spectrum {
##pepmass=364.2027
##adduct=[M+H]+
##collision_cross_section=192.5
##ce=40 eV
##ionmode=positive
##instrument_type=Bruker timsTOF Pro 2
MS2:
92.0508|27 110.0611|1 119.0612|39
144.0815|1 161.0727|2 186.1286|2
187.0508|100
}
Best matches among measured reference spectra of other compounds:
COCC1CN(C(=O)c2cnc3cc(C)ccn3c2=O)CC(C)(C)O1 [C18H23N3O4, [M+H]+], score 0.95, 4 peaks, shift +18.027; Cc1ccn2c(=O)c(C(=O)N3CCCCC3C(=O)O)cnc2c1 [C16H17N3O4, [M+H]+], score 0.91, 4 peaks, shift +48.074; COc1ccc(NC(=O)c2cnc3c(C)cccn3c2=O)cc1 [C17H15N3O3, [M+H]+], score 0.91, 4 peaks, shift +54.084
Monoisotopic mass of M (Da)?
363.1947
Molecular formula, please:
C22H25N3O2
Annotated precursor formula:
C22H26N3O2+
Hydrogen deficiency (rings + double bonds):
12
Which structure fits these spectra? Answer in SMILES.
Cc1ccc2ncc(C(=O)Nc3c(C(C)C)cccc3C(C)C)c(=O)n2c1
